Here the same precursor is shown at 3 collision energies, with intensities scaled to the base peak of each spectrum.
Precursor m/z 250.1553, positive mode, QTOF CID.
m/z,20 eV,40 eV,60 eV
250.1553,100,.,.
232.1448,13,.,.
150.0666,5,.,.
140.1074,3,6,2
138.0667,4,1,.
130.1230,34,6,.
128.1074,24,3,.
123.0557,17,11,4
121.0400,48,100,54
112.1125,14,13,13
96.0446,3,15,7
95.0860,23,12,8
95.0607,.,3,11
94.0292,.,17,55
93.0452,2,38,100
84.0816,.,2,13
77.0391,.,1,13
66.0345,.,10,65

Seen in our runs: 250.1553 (C13H20N3O2+) tops the low-energy scan, 93.0452 (C5H5N2+) tops the high-energy scan.
adduct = [M+H]+
fragments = 232.1448 C13H18N3O+, 130.1230 C7H16NO+, 128.1074 C7H14NO+, 123.0557 C6H7N2O+, 121.0400 C6H5N2O+, 112.1125 C7H14N+, 96.0446 C5H6NO+, 95.0860 C7H11+
formula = C13H19N3O2
smiles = CCC1(CO)CCCN1C(=O)c1cncnc1C
